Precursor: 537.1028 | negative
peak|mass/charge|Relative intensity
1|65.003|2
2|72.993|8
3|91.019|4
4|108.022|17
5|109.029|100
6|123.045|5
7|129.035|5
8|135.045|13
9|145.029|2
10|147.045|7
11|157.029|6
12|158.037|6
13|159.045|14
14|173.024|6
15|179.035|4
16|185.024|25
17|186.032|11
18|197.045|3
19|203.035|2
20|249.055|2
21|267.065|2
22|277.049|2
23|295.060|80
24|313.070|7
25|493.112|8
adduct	[M-H]-
neutral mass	538.1111
candidate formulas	C19H23ClF3N6O5P (-1.4 ppm), C27H25Cl2N4O2P (+1.6 ppm), C27H22O12 (-2.0 ppm), C17H32Cl2N4O7S2 (+2.1 ppm); 358 CHNOPSFCl formulas within 5 ppm
formula	C27H22O12
fragments	295.060 C17H11O5-, 185.024 C11H5O3-, 159.045 C10H7O2-, 109.029 C6H5O2-, 108.022 C6H4O2-
class	Phenylpropanoids and polyketides > 2-arylbenzofuran flavonoids
smiles	c1cc(CC(OC(=O)C2c3c(C=CC(=O)O)ccc(O)c3OC2c2ccc(O)c(O)c2)C(=O)O)cc(O)c1O
instrument	Orbitrap ID-X, MSn scans merged into one pseudo-MS2
collision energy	NCE 15/20/40/60 merged
